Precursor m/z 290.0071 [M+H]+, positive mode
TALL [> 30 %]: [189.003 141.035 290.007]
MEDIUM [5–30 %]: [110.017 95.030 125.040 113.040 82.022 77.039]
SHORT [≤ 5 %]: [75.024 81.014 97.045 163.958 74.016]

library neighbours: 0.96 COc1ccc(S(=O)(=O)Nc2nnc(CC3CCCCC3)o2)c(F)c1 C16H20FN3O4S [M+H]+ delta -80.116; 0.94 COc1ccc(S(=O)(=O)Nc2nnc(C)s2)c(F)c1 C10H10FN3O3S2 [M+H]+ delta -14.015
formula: C9H8FN3O3S2
groups: methoxy, sulfonamide, benzene ring, aryl fluoride
smiles: COc1ccc(S(=O)(=O)Nc2nncs2)c(F)c1
instrument: Bruker timsTOF Pro 2
collision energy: stepped 20/40/60 eV
